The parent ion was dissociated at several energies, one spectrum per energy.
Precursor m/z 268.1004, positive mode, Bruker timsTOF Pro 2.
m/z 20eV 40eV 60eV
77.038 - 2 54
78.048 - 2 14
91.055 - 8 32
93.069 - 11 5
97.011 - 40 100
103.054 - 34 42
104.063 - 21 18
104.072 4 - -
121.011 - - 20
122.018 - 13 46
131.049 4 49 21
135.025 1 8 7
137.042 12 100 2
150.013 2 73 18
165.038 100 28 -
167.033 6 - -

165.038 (C9H9OS+) dominates at low energy and 97.011 (C5H5S+) at high energy.
adduct	[M+H]+
formula	C13H17NO3S
smiles	O=C(C1CC1c1sccc1C)N(CC)CC(=O)O
